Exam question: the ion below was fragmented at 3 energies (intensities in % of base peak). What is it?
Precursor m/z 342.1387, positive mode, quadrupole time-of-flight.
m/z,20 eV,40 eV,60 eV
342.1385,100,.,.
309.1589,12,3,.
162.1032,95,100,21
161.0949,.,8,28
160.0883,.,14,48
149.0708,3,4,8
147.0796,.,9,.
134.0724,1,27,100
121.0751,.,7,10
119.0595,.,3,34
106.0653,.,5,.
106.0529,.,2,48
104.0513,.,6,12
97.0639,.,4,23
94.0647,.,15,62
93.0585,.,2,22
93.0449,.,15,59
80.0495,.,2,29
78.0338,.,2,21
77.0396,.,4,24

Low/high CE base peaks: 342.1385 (C17H20N5OS+) / 134.0724 (C7H8N3+).
{"adduct": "[M+H]+", "formula": "C17H19N5OS", "smiles": "COc1ccc2nc(SCc3nnc(C4CC4)n3C3CC3)[nH]c2c1"}
